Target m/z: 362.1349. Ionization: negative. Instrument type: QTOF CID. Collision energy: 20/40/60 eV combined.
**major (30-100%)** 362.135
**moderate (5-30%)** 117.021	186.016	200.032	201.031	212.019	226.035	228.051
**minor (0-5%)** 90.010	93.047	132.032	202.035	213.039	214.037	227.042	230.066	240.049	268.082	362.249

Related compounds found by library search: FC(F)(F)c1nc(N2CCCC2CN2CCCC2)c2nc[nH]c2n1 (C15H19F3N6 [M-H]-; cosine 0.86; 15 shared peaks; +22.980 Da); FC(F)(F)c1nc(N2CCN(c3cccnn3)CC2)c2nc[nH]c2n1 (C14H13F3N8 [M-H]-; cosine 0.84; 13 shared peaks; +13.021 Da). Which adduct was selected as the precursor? [M-H]-. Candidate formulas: C16H16F3N7 (+0.7 ppm), C10H18F5N7O2 (-5.6 ppm), C11H22F4N5O2P (-7.0 ppm), C13H20F3N7S (-8.6 ppm), C14H18FN9S (+8.8 ppm); 85 CHNOPSFCl formulas within 10 ppm. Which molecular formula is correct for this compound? C16H16F3N7. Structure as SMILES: FC(F)(F)c1nc(N2CCCN(c3ccccn3)CC2)c2nc[nH]c2n1.
